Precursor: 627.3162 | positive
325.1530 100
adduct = [2M+Na]+
neutral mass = 302.1630
formula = C17H22N2O3
instrument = Bruker timsTOF Pro 2
collision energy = 20 eV
ccs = 247.4
